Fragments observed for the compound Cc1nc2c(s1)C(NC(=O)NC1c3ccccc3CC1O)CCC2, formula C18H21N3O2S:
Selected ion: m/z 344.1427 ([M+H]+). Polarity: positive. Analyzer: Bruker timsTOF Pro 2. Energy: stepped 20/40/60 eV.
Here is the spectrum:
344.1431:51.5 = C18H22N3O2S+ | 218.1036:7.1 | 197.0561:6.4 | 195.0590:100.0 = C9H11N2OS+ | 192.1250:6.4 = C11H16N2O+ | 175.0983:31.0 | 167.0278:13.2 = C7H7N2OS+ | 152.0531:33.0 = C8H10NS+ | 133.0650:7.6 = C9H9O+ | 111.0267:6.3 = C6H7S+ | 107.0604:6.0 = C6H7N2+
